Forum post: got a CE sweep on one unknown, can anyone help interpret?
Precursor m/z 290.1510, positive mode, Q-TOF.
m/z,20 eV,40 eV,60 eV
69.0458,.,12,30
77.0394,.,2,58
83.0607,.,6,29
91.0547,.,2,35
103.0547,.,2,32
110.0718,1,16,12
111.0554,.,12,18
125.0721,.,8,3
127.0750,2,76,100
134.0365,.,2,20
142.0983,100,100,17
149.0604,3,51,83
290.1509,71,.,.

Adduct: [M+H]+
Fragments: 149.0604 C9H9O2+, 142.0983 C6H12N3O+, 134.0365 C6H4N3O+, 111.0554 C5H7N2O+, 110.0718 C5H8N3+, 103.0547 C8H7+, 91.0547 C7H7+, 83.0607 C4H7N2+
Formula: C15H19N3O3
Smiles: c1cc(CC)cc(O)c1C(=O)Nc1c(C)nn(C)c1OC
